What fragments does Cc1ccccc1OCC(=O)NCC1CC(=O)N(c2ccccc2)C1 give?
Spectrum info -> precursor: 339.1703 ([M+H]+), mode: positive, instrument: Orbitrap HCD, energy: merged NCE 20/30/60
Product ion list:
        mz     Height annotation
--------------------------------
  339.1699      100.0 C20H23N2O3+
  321.1596       16.0 C20H21N2O2+
  174.0913       10.3  C11H12NO+
  160.0756       20.6  C10H10NO+
  138.0548       26.2   C7H8NO2+
  121.0646       26.1     C8H9O+
   93.0696       10.2      C7H9+
   91.0539       34.9      C7H7+
